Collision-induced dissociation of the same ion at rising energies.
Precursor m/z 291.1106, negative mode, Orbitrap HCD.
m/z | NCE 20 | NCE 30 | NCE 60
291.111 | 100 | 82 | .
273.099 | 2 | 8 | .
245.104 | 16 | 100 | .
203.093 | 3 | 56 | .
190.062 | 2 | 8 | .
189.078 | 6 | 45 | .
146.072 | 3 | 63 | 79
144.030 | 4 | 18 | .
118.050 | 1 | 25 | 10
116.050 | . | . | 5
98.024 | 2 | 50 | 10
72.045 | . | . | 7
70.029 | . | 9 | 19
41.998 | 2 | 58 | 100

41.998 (CNO-) becomes the base peak at high energy, while 291.111 (C13H15N4O4-) holds that role at low energy.
Q: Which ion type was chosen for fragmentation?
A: [M-H]-
Q: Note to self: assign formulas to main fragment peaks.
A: 245.104 C12H13N4O2-; 203.093 C10H11N4O-; 189.078 C9H9N4O-; 146.072 C8H8N3-; 144.030 C5H6NO4-; 118.050 C4H8NO3-; 98.024 C4H4NO2-; 70.029 C3H4NO-
Q: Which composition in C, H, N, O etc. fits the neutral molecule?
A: C13H16N4O4
Q: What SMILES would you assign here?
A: Cc1cc2ncc(C(=O)NCC(C)(O)C(=O)O)c(C)n2n1
